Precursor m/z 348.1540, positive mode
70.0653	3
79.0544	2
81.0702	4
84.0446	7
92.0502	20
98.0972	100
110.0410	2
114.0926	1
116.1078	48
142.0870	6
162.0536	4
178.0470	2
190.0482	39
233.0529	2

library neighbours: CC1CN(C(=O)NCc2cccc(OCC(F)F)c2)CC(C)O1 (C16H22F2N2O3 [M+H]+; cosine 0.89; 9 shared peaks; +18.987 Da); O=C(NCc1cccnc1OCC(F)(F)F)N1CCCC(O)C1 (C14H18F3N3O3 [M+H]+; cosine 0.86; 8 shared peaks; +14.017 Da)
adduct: [M+H]+
neutral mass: 347.1457
formula: C15H20F3N3O3
precursor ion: C15H21F3N3O3+
fragments: 190.0482 C8H7F3NO+; 142.0870 C7H12NO2+; 116.1078 C6H14NO+; 98.0972 C6H12N+; 84.0446 C4H6NO+
rdbe: 6
groups: urea, pyridine, morpholine, trifluoromethyl
smiles: CC1CN(C(=O)NCc2cccnc2OCC(F)(F)F)CC(C)O1
name: 2,6-dimethyl-N-{[2-(2,2,2-trifluoroethoxy)pyridin-3-yl]methyl}morpholine-4-carboxamide
instrument: Bruker timsTOF Pro 2
collision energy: 40 eV
ccs: 176.8
